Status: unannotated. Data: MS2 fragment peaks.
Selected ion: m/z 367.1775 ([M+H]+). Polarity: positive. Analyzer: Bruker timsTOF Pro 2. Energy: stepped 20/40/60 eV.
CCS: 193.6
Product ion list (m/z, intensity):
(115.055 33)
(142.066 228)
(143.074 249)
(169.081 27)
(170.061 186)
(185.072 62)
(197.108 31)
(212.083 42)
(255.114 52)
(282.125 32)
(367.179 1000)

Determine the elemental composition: C20H22N4O3
Output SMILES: Cc1cc(C(=O)N2CCOCC2c2noc(C(C)C)n2)c2ccccc2n1
